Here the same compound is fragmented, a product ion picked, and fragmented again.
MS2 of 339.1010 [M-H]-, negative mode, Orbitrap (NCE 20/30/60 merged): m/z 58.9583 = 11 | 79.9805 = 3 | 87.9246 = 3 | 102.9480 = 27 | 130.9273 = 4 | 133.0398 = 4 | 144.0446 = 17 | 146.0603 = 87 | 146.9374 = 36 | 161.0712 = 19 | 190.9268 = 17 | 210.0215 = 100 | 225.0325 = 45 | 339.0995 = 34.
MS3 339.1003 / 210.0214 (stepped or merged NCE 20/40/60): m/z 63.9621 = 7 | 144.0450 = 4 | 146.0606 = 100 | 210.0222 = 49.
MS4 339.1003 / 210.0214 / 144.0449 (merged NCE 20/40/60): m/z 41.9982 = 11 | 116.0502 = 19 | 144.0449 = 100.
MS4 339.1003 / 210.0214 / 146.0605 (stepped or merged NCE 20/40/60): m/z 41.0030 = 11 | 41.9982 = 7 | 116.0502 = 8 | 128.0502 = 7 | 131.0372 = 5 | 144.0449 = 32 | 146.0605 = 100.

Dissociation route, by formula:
C15H19N2O5S-, minus C6H11NO2 gives C9H8NO3S-, minus H2O2S gives C9H6NO-
C15H19N2O5S-, minus C6H11NO2 gives C9H8NO3S-, minus O2S gives C9H8NO-
1. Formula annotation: C15H20N2O5S
2. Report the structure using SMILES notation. CCCCC(NS(=O)(=O)c1ccc2c(c1)CCC(=O)N2)C(=O)O
3. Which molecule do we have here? N-[(2-oxo-1,2,3,4-tetrahydroquinolin-6-yl)sulfonyl]norleucine
